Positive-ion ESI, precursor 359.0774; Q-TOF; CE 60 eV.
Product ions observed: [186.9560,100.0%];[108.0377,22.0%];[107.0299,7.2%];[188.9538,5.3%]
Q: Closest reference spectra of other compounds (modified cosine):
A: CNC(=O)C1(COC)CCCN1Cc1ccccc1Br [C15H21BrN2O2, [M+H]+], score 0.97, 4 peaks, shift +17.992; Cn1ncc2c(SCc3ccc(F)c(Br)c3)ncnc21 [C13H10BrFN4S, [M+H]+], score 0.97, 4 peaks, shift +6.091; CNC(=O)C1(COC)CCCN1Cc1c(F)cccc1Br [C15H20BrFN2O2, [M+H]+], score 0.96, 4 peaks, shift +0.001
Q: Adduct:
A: [M+H]+
Q: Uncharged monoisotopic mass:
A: 358.0692
Q: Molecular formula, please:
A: C15H20BrFN2O2
Q: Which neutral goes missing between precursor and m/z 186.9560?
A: C8H16N2O2
Q: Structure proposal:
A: CNC(=O)C1(COC)CCCN1Cc1ccc(F)c(Br)c1
Q: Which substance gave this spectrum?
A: 1-[(3-bromo-4-fluorophenyl)methyl]-2-(methoxymethyl)-N-methylpyrrolidine-2-carboxamide
